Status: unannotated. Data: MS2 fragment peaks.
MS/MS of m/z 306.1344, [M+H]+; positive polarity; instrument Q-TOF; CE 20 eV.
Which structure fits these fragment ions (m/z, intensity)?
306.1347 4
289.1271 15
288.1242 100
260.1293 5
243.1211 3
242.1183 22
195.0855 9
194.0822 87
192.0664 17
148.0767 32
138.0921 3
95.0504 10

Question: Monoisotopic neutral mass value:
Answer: 305.1263
Question: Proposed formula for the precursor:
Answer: C16H20NO5+
Question: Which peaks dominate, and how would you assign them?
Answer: 288.1242 C16H18NO4+; 194.0822 C10H12NO3+; 148.0767 C9H10NO+
Question: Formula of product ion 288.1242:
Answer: C16H18NO4+
Question: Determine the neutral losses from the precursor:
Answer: H2O (water) to 288.1242
Question: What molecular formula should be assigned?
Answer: C16H19NO5
Question: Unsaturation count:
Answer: 8
Question: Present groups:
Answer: carboxylic acid; amide; alcohol; benzene ring
Question: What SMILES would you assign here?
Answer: O=C(O)C1c2ccccc2OCCN1C(=O)CC1(O)CCC1
Question: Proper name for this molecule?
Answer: 4-[2-(1-hydroxycyclobutyl)acetyl]-2,3,4,5-tetrahydro-1,4-benzoxazepine-5-carboxylic acid
